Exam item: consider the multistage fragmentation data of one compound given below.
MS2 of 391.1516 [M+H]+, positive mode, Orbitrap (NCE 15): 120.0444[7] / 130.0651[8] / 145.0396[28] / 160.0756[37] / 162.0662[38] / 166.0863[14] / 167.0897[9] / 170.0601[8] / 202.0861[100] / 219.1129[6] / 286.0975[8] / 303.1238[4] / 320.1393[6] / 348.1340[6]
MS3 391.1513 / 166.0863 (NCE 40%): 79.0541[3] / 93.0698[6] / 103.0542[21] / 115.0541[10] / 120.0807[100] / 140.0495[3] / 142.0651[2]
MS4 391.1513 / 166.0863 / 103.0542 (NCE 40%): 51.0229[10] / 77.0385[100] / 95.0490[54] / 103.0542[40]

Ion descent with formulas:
C20H19N6O3+, minus C11H7N5O gives C9H12NO2+
1. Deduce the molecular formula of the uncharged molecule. C20H18N6O3
2. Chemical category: Benzenoids / Benzene and substituted derivatives
3. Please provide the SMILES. n1(-c2ccccc2C(=O)NC(Cc2c[nH]c3ccccc23)C(=O)OC)cnnn1
